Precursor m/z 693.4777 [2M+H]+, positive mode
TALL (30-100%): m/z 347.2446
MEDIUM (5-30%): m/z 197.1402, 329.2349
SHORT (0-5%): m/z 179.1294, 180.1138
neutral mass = 346.2369
formula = C19H30N4O2
fragments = 347.2446 C19H31N4O2+; 329.2349 C19H29N4O+; 197.1402 C9H17N4O+
smiles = Cn1cnnc1C1CC(O)C(CNC(=O)C(C2CCC2)C2CCC2)C1
name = 2,2-dicyclobutyl-N-{[(1R,2R,4S)-2-hydroxy-4-(4-methyl-4H-1,2,4-triazol-3-yl)cyclopentyl]methyl}acetamide
instrument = Bruker timsTOF Pro 2
collision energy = 40 eV
ccs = 266.6
